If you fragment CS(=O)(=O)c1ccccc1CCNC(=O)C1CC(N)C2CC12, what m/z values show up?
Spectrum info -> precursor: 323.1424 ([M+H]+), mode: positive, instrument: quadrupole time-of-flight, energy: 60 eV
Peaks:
mass;Intensity (%);annotation
77.0384;31;C6H5+
78.0462;14;C6H6+
78.9846;6;CH3O2S+
79.0540;18;C6H7+
81.0696;2;C6H9+
91.0541;21;C7H7+
103.0543;33;C8H7+
104.0620;100;C8H8+
119.0496;4;C8H7O+
120.0570;6;C8H8O+
183.0478;20;C9H11O2S+
